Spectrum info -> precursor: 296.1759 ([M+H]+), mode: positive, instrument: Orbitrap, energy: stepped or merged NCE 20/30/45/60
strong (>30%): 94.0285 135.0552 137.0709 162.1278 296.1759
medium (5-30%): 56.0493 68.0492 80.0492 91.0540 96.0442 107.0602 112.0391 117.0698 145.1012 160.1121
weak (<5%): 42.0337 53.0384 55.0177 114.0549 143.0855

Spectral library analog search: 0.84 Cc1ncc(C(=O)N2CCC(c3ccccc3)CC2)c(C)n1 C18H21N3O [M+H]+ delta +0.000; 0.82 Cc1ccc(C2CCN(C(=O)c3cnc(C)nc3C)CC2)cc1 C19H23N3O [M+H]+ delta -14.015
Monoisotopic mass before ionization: 295.1685
Neutral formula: C18H21N3O
Main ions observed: 162.1278 C11H16N+; 160.1121 C11H14N+; 137.0709 C7H9N2O+; 135.0552 C7H7N2O+; 94.0285 C5H4NO+
Functional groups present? amide, benzene ring, pyrrolidine, pyrimidine
Which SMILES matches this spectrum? Cc1ncc(C(=O)N2CCC(Cc3ccccc3)C2)c(C)n1
